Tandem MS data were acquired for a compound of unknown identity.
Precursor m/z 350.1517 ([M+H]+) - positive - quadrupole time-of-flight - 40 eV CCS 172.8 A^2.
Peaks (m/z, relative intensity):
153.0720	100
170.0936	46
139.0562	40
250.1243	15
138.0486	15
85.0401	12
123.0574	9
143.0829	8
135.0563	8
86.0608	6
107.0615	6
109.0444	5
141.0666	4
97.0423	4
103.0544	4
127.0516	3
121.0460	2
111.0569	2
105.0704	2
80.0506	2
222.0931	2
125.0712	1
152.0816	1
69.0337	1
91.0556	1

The [M+H]+ assignment implies a neutral mass of 350.1517 - 1.0073 = 349.1444 Da.
Exam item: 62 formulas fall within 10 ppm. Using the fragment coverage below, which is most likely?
C10H20FN9O2S -0.1 ppm, 100%
C17H20FN3O4 +1.8 ppm, 100%
C10H17F2N9O3 +6.2 ppm, 100%
Candidates C17H20FN3O4 and C10H17F2N9O3 share identical fragment coverage; final call C17H20FN3O4 (+1.8 ppm, RDBE 9).
Reading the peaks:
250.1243 C14H17FNO2+, loss of C3H4N2O2
153.0720 C9H10FO+, loss of C8H11N3O3
143.0829 C6H11N2O2+, loss of C11H10FNO2
139.0562 C8H8FO+, loss of C9H13N3O3
109.0444 C7H6F+, loss of C10H15N3O4; fluorobenzyl
86.0608 C4H8NO+, loss of C13H13FN2O3
85.0401 C3H5N2O+, loss of C14H16FNO3
Cleaved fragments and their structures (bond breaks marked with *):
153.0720 *CCc1cccc(OC)c1F
143.0829 *COCC(*)Oc1cn[nH]c1
139.0562 *Cc1cccc(OC)c1F
109.0444 *Cc1cccc(*)c1F
Hence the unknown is COc1cccc(CCC(=O)NC2COCC2Oc2cn[nH]c2)c1F, corresponding to C17H20FN3O4.
